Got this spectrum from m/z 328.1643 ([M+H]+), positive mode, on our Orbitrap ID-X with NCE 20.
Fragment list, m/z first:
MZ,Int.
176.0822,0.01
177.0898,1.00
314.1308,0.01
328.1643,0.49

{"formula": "C18H21N3O3", "smiles": "CCCOc1cccc(Oc2cc3c(cc2N)n(C)c(=O)n3C)c1"}
